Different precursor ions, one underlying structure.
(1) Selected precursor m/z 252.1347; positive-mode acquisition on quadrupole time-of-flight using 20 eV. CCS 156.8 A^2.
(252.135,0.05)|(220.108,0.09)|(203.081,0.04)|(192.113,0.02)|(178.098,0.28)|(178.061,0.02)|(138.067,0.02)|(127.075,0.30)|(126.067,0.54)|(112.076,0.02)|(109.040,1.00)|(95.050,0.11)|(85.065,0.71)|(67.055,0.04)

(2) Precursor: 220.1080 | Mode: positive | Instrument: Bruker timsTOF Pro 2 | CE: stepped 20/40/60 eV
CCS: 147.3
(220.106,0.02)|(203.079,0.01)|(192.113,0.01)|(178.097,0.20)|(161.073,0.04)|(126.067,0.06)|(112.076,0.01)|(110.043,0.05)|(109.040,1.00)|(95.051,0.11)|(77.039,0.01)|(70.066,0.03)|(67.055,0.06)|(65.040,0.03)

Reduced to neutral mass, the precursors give 251.1274 from 252.1347 as [M+H]+, 251.1269 from 220.1080 as [M+H-CH3OH]+.
- Formula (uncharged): C12H17N3O3
- Which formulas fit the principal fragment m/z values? from the [M+H]+ precursor, 178.098 C9H12N3O+; 127.075 C7H11O2+; 126.067 C5H8N3O+; 109.040 C5H5N2O+; 85.065 C5H9O+
- Molecular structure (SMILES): COC(=O)CC(NC(=O)c1cc(C)n[nH]1)C1CC1
